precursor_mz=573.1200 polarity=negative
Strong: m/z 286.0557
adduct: [2M-H]-
formula: C12H14FNO4S
instrument: Bruker timsTOF Pro 2
collision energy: 20 eV
ccs: 219.6
